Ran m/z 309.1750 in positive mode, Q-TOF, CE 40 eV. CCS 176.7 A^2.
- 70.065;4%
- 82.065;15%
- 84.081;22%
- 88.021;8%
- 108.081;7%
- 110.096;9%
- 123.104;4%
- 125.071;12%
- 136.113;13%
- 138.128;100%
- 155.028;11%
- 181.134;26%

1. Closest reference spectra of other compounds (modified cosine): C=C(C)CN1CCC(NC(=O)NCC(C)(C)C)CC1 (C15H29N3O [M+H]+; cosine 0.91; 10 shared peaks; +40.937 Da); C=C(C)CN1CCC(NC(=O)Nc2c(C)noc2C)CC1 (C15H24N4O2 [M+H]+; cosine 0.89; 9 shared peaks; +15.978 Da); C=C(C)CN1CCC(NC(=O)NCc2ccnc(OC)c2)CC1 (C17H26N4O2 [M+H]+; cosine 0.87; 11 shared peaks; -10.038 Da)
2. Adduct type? [M+H]+
3. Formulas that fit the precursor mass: C15H24N4OS (+2.1 ppm), C12H22F2N4O3 (+5.6 ppm), C7H20F4N8O (-6.2 ppm), C15H21FN4O2 (+9.3 ppm); 22 CHNOPSFCl formulas within 10 ppm
4. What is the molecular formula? C15H24N4OS
5. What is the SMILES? C=C(C)CN1CCC(NC(=O)Nc2sc(C)nc2C)CC1
